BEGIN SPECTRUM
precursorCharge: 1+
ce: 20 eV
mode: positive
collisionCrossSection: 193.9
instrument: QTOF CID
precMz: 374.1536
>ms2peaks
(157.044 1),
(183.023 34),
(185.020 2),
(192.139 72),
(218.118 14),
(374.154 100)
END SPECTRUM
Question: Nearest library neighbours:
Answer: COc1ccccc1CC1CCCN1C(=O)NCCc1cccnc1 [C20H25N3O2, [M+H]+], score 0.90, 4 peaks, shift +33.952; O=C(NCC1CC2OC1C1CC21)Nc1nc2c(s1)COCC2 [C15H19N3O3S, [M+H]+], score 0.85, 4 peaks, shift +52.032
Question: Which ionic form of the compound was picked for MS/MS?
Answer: [M+H]+
Question: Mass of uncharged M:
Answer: 373.1460
Question: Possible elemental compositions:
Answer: C14H26F2NO6P (-0.7 ppm), C19H23N3O3S (+0.8 ppm), C13H24N7O2PS (+3.6 ppm); 86 CHNOPSFCl formulas within 10 ppm
Question: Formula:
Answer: C19H23N3O3S
Question: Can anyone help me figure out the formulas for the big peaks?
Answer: 218.118 C13H16NO2+, 192.139 C12H18NO+
Question: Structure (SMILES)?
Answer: CCc1ccc(C2CN(C(=O)Nc3nc4c(s3)COCC4)CCO2)cc1
